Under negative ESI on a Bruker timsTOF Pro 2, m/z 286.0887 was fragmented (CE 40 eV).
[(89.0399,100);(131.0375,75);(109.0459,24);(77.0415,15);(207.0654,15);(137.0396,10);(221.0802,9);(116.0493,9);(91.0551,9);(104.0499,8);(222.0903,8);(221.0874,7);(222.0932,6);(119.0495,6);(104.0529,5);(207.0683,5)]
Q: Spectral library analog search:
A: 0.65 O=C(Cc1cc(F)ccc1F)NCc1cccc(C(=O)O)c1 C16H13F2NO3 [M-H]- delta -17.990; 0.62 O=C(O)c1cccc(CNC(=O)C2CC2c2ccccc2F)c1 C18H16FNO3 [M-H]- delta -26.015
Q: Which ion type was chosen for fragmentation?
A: [M-H]-
Q: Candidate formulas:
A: C16H14FNO3 (+0.7 ppm), C10H20Cl2FN3O (-2.7 ppm), C8H19ClFN5OS (-8.0 ppm), C9H17N7S2 (-9.4 ppm); 34 CHNOPSFCl formulas within 10 ppm
Q: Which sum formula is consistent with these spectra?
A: C16H14FNO3
Q: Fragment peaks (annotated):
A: 131.0375 C8H5NO-; 116.0493 C8H6N-; 109.0459 C7H6F-; 91.0551 C7H7-; 89.0399 C7H5-
Q: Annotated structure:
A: Cc1ccc(F)c(C(=O)NCc2cccc(C(=O)O)c2)c1
Q: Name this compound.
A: 3-{[(2-fluoro-5-methylphenyl)formamido]methyl}benzoic acid
